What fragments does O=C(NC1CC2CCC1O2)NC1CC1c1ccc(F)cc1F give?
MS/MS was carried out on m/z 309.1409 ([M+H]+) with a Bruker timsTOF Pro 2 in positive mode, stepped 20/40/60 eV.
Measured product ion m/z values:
- Low (up to 5%): 109.0442 [C7H6F+] / 140.0318 / 150.0746
- Mid (5 to 30%): 77.0395 / 79.0552 / 96.0814 [C6H10N+] / 97.0658 [C6H9O+] / 133.0458 / 135.0484 [C8H6FN+] / 151.0365 [C9H5F2+] / 153.0521 [C9H7F2+] / 155.0542 [C8H7F2N+]
- High (over 30%): 114.0924 [C6H12NO+] / 127.0363 [C7H5F2+] / 170.0784 [C9H10F2N+] / 309.1412 [C16H19F2N2O2+]
